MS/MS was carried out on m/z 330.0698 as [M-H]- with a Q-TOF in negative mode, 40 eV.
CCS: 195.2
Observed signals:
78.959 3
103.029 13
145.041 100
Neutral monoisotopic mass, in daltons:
331.0768
Deduce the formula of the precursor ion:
C16H10F2N3O3-
Determine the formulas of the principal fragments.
145.041 C8H5N2O-
Which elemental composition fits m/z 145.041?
C8H5N2O-
Provide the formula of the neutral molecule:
C16H11F2N3O3
In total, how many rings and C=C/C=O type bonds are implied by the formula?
12
Identify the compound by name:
N-(3,5-difluoro-4-methoxyphenyl)-5-(pyridin-4-yl)-1,2-oxazole-3-carboxamide
Structure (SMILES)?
COc1c(F)cc(NC(=O)c2cc(-c3ccncc3)on2)cc1F
